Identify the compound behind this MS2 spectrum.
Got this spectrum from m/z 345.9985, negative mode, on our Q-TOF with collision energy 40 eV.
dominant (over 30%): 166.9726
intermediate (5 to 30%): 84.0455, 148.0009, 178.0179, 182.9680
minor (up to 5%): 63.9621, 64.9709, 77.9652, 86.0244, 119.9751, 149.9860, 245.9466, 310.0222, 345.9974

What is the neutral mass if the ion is [M-H]-? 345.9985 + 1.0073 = 347.0058 Da.
Taking C13H14ClNO4S2 from the 111 candidates at 10 ppm (+1.4 ppm error, RDBE 7).
Annotated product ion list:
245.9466 C8H5ClNO2S2-, loss of C5H8O2
178.0179 C5H8NO4S-, loss of C8H5ClS
166.9726 C8H4ClS-, loss of C5H9NO4S
119.9751 C2H2NO3S-, loss of C11H11ClOS
84.0455 C4H6NO-, loss of C9H7ClO3S2
64.9709 HO2S-, loss of C13H12ClNO2S
Correct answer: O=S(=O)(NC1(CO)CCOC1)c1sc2ccccc2c1Cl with formula C13H14ClNO4S2
Isomers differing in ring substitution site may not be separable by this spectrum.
